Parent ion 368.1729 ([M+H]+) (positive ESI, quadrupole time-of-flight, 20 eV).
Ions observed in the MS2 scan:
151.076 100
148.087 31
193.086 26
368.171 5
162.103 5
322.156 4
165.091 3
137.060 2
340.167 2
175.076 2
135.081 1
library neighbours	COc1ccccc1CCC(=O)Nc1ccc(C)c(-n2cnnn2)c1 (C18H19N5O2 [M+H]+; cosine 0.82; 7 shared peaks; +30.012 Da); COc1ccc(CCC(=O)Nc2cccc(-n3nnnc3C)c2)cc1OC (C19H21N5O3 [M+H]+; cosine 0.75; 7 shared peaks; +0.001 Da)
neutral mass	367.1644
formula	C19H21N5O3
precursor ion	C19H22N5O3+
name	3-(3,4-dimethoxyphenyl)-N-[2-methyl-5-(1H-1,2,3,4-tetrazol-1-yl)phenyl]propanamide
smiles	COc1ccc(CCC(=O)Nc2cc(-n3cnnn3)ccc2C)cc1OC
